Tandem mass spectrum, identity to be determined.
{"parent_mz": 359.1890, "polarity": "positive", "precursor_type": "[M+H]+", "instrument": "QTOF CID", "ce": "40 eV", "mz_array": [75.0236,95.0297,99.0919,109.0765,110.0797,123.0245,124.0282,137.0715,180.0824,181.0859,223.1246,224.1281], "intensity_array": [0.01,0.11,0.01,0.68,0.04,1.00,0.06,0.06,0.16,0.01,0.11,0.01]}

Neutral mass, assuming [M+H]+: 359.1890 - 1.0073 = 358.1817 Da.
Filtering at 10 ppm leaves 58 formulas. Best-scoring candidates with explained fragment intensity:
C16H24F2N4O3 +0.2 ppm, 98%
C17H28FN2O3P -1.2 ppm, 98%
C18H28ClFN2O2 -1.7 ppm, 98%
C19H23FN4O2 +3.4 ppm, 98%
C16H27FN4O2S -6.0 ppm, 98%
Fragments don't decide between C19H23FN4O2 and C16H24F2N4O3 here. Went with C19H23FN4O2 (+3.4 ppm, RDBE 10).
My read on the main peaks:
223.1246 C12H16FN2O+, loss of C7H8N2O
180.0824 C10H11FNO+, loss of C9H13N3O
123.0245 C7H4FO+, loss of C12H20N4O
109.0765 C6H9N2+, loss of C13H15FN2O2
95.0297 C6H4F+, loss of C13H20N4O2
Bond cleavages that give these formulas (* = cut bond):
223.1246 *N1CCCN(C(=O)c2ccc(F)cc2)CC1
123.0245 *C(=O)c1ccc(F)cc1
109.0765 *Cc1c(C)n[nH]c1C
95.0297 *c1ccc(F)cc1
Name: 2-(3,5-dimethyl-1H-pyrazol-4-yl)-1-[4-(4-fluorobenzoyl)-1,4-diazepan-1-yl]ethan-1-one; Formula: C19H23FN4O2; SMILES: Cc1n[nH]c(C)c1CC(=O)N1CCCN(C(=O)c2ccc(F)cc2)CC1
